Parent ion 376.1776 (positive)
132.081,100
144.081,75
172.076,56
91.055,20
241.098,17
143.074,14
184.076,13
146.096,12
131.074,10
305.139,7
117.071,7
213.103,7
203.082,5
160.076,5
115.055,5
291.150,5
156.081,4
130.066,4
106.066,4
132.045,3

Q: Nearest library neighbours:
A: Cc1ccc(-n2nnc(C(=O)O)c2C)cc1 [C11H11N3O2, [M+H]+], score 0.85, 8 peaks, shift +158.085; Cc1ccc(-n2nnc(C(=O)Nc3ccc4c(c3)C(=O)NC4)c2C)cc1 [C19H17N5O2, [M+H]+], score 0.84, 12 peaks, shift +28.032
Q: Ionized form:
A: [M+H]+
Q: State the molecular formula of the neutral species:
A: C21H21N5O2
Q: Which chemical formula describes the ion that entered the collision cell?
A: C21H22N5O2+
Q: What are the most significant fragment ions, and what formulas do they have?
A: 305.139 C18H17N4O+; 203.082 C11H11N2O2+; 144.081 C10H10N+; 143.074 C10H9N+; 132.081 C9H10N+; 131.074 C9H9N+; 117.071 C9H9+; 91.055 C7H7+
Q: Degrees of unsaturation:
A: 14
Q: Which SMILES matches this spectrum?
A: Cc1ccc(-n2nnc(C(=O)Nc3ccc4c(c3)C(=O)N(C)CC4)c2C)cc1
Q: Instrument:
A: Bruker timsTOF Pro 2
Q: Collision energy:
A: 40 eV
Q: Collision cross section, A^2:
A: 201.2
